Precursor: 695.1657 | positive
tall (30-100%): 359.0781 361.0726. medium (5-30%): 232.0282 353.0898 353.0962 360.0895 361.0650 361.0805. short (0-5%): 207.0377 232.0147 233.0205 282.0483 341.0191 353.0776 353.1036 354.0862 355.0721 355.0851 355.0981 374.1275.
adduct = [2M+Na]+
formula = C16H17ClN2O4
smiles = O=C(Cc1c[nH]c2ccc(Cl)cc12)NC1(C(=O)O)CCOCC1
instrument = Bruker timsTOF Pro 2
collision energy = 20/40/60 eV combined
